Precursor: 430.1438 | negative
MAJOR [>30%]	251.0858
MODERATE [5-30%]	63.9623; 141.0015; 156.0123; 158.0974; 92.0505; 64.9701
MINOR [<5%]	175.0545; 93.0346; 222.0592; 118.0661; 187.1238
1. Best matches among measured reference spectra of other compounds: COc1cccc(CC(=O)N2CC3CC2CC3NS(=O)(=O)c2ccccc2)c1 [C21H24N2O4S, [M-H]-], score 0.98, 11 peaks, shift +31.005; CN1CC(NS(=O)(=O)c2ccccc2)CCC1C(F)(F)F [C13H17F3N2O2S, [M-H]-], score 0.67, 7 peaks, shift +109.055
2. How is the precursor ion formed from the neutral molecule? [M-H]-
3. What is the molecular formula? C21H25N3O5S
4. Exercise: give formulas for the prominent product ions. 251.0858 C12H15N2O2S-; 156.0123 C6H6NO2S-; 141.0015 C6H5O2S-; 92.0505 C6H6N-; 64.9701 HO2S-; 63.9623 O2S-
5. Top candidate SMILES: COc1cc(NC(=O)N2CC3CC2CC3NS(=O)(=O)c2ccccc2)cc(OC)c1
6. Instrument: Orbitrap ID-X, MSn scans merged into one pseudo-MS2
7. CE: NCE 20/30/40/60 merged
